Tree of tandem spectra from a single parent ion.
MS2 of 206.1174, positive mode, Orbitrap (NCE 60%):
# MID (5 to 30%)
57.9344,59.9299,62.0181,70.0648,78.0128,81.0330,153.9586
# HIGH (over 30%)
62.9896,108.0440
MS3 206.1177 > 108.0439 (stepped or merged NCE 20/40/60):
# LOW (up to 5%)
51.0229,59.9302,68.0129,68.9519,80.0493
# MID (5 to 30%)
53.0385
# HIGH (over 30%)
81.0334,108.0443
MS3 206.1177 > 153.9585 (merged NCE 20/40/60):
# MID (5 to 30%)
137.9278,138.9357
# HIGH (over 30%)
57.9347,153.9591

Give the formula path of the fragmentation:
C12H16NO2+ -(C6H10O)-> C6H6NO+
By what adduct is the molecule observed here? [M+H-H2O]+
Formula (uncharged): C12H17NO3
Molecular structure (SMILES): CCOc1ccc(NC(=O)CC(C)O)cc1
Compound: Bucetin
